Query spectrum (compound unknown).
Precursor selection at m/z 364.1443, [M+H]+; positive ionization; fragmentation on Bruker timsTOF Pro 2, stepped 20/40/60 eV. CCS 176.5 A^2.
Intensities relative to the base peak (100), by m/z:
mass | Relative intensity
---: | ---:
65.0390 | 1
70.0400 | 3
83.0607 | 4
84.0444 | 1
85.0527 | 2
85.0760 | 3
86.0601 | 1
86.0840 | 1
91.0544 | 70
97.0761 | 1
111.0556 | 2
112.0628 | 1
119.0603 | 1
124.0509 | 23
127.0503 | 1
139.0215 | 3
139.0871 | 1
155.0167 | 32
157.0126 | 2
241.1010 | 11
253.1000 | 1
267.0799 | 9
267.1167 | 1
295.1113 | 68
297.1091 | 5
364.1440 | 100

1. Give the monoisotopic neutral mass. 363.1365
2. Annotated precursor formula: C16H22N5O3S+
3. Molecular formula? C16H21N5O3S
4. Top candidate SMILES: Cc1ccc(S(=O)(=O)N2CCN(C(=O)CCn3cncn3)CC2)cc1
5. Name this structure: 1-[4-(4-methylbenzenesulfonyl)piperazin-1-yl]-3-(1H-1,2,4-triazol-1-yl)propan-1-one
